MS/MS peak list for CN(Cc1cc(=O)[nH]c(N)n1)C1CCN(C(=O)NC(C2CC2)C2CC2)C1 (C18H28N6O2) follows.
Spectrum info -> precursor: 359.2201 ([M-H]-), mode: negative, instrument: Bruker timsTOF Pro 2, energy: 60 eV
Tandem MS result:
83.024(13) 106.045(4) 120.022(5) 123.045(36) 135.043(6) 179.130(5) 180.114(100) 222.136(12)
